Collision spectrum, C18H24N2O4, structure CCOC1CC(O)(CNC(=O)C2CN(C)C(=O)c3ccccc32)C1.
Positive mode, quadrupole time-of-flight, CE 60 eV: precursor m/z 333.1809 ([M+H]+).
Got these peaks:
strong (>30%): 89.039 91.054 160.076
medium (5-30%): 82.065 83.050 103.055 116.050 117.034 119.049 128.050 128.062 134.060 135.045 144.044 145.029 145.052 152.062 153.069 180.080 183.068
